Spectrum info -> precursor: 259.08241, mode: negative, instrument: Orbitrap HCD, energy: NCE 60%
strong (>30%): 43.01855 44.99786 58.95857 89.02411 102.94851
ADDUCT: [M-H]-
NEUTRAL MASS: 260.0896
CANDIDATE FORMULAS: C11H16O7 (+0.3 ppm), C7H13ClN8O (-1.5 ppm), C12H20O2S2 (-3.0 ppm), C6H17ClN4O5 (+3.6 ppm), C8H17FO8 (-4.1 ppm); 13 CHNOPSFCl formulas within 5 ppm
FORMULA: C11H16O7
CLASS: Carboxylic acids and derivatives / Dicarboxylic acids and derivatives
GROUPS: carboxylic acid, ester, alcohol, methoxy
SMILES: COC(=O)C1=CC(O)C(O)C(OC(C)C(=O)O)C1
